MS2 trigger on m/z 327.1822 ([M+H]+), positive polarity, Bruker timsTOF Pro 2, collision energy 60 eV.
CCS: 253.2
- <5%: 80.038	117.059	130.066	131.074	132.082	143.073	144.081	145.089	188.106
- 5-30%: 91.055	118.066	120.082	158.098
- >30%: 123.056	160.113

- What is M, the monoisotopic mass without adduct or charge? 326.1743
- State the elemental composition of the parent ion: C18H23N4O2+
- Note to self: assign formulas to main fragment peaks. 160.113 C11H14N+; 123.056 C6H7N2O+; 118.066 C8H8N+
- Composition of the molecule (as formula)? C18H22N4O2
- What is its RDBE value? 10
- Functional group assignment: amide, lactam, benzene ring, pyrazole
- Structure, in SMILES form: Cc1ccc(N2CCCC(NC(=O)c3cc(C)n(C)n3)C2=O)cc1
- Exam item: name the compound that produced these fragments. 1,5-dimethyl-N-[1-(4-methylphenyl)-2-oxopiperidin-3-yl]-1H-pyrazole-3-carboxamide
